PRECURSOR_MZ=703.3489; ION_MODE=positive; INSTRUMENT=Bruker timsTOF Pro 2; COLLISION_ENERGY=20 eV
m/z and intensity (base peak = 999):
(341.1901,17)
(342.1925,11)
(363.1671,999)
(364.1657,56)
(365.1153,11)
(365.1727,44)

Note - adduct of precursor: [2M+Na]+. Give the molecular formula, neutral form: C20H24N2O3. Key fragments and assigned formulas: 363.1671 C20H24N2NaO3+.
